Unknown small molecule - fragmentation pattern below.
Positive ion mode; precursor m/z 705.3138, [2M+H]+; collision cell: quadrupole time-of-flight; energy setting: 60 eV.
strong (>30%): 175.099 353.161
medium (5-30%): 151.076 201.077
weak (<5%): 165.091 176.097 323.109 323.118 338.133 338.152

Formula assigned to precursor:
C38H41N8O6+
Interpreted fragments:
353.161 C19H21N4O3+; 201.077 C10H9N4O+; 175.099 C9H11N4+
So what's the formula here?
C19H20N4O3
Structural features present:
amide; methoxy; benzene ring
Proposed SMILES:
COc1ccc(OC)c(CC(=O)Nc2cccc(-c3nncn3C)c2)c1
